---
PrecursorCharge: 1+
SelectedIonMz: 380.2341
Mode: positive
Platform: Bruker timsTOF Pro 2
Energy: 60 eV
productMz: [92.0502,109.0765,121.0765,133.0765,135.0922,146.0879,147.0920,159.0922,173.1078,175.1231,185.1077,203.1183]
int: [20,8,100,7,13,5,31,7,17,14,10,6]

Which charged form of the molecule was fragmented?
[M+H]+
From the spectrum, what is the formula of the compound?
C23H29N3O2
Compound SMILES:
Cc1ccc(N2CCC(C(=O)N3CCC(Oc4ccccc4)CC3)CC2)nc1
